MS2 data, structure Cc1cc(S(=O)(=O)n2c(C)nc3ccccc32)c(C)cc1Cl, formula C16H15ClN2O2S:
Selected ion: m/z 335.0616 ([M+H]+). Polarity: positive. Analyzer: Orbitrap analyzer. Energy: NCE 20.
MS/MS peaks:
132.0681 56
139.0311 60
157.0414 127
167.0370 417
202.9928 803
335.0611 999
